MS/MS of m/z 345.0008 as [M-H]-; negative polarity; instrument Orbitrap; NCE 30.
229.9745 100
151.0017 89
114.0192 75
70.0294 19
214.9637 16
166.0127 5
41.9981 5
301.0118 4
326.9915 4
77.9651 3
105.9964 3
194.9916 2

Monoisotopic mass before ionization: 346.0093. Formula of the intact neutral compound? C12H11FN2O5S2. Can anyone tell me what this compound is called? (2S)-3-carbamoyl-2-(5-fluoro-1-benzothiophene-2-sulfonamido)propanoic acid. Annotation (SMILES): NC(=O)CC(NS(=O)(=O)c1cc2cc(F)ccc2s1)C(=O)O.
